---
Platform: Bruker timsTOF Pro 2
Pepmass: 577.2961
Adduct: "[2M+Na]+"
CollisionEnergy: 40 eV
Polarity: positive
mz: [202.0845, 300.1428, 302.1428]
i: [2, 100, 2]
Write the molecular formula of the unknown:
C13H19N5O2
Fragmentation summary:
300.1428 C13H19N5NaO2+
Connectivity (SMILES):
Cn1ncnc1NC(=O)C1CCCN(C(=O)C2CC2)C1
What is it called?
1-cyclopropanecarbonyl-N-(1-methyl-1H-1,2,4-triazol-5-yl)piperidine-3-carboxamide
